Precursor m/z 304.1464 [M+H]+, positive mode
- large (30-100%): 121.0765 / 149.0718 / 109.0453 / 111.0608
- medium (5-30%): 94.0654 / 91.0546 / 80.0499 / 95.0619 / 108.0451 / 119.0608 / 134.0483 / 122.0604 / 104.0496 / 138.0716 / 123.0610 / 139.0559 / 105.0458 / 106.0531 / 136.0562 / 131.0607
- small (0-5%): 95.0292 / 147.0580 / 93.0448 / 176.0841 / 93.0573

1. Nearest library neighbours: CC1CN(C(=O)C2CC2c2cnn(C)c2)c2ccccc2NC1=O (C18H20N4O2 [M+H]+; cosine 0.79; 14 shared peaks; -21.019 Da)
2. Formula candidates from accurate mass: C13H19F2N3O3 (-1.1 ppm), C16H18FN3O2 (+2.7 ppm), C10H20F3N3O4 (-4.8 ppm), C11H24F2NO4P (-6.5 ppm); 27 CHNOPSFCl formulas within 10 ppm
3. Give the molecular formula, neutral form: C16H18FN3O2
4. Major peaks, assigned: 121.0765 C7H9N2+, 119.0608 C7H7N2+, 111.0608 C7H8F+, 109.0453 C7H6F+, 104.0496 C7H6N+, 94.0654 C6H8N+, 91.0546 C7H7+, 80.0499 C5H6N+
5. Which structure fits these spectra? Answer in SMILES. Cn1cc(C2CC2C(=O)NCc2ccc(CO)c(F)c2)cn1
6. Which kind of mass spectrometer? Bruker timsTOF Pro 2
7. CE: 40 eV
8. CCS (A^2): 163.6
